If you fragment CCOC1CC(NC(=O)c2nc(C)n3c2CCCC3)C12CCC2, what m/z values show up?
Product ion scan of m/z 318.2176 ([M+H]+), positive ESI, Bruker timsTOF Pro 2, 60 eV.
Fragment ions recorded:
	(67.0550, 3) C5H7+
	(77.0394, 6) C6H5+
	(80.0503, 3) C5H6N+
	(82.0659, 2) C5H8N+
	(91.0551, 2) C7H7+
	(94.0529, 3) C5H6N2+
	(94.0658, 12) C6H8N+
	(107.0608, 4) C6H7N2+
	(108.0812, 5) C7H10N+
	(118.0658, 2) C8H8N+
	(121.0764, 3) C7H9N2+
	(133.0764, 2) C8H9N2+
	(135.0556, 3) C7H7N2O+
	(135.0923, 7) C8H11N2+
	(163.0871, 100) C9H11N2O+
